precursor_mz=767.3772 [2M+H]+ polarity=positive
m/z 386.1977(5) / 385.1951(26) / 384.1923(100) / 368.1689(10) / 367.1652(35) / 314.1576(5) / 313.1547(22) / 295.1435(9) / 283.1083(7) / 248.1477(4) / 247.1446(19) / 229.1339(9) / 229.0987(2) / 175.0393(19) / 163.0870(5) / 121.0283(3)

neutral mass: 383.1845
formula: C21H25N3O4
precursor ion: C42H51N6O8+
fragments: 384.1923 C21H26N3O4+; 367.1652 C21H23N2O4+; 313.1547 C18H21N2O3+; 295.1435 C18H19N2O2+; 283.1083 C16H15N2O3+; 247.1446 C14H19N2O2+; 229.1339 C14H17N2O+; 175.0393 C10H7O3+
smiles: NC(=O)c1ccccc1OCCC(=O)Nc1ccc(NC2CCOCC2)cc1
instrument: Bruker timsTOF Pro 2
collision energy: 20/40/60 eV combined
ccs: 278.6
